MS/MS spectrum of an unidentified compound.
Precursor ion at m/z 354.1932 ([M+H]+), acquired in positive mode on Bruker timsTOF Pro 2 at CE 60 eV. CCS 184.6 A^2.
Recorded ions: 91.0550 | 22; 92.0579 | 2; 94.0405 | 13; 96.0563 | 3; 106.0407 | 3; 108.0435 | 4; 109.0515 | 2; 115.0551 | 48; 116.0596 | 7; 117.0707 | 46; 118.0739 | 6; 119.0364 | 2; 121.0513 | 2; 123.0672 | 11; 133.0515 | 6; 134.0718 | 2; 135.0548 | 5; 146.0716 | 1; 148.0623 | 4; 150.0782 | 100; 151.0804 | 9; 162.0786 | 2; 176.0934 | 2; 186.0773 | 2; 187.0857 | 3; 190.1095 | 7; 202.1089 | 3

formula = C19H23N5O2
groups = alcohol, aniline nitrogen, benzene ring, imidazole, pyrimidine
smiles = CC(O)C(CO)n1cnc2c(N(C)C3Cc4ccccc4C3)ncnc21
